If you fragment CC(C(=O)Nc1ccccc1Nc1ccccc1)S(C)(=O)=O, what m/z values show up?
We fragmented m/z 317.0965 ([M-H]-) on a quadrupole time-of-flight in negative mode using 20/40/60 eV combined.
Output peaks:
63.9633	4 [O2S-]
73.9836	2 [C2H2OS-]
78.9867	22 [CH3O2S-]
91.9941	10 [C2H4O2S-]
107.0178	37 [C3H7O2S-]
132.0330	5 [C7H4N2O-]
133.0407	6 [C7H5N2O-]
183.0930	14 [C12H11N2-]
209.0722	100 [C13H9N2O-]
317.0967	19 [C16H17N2O3S-]
CCS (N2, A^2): 173.7
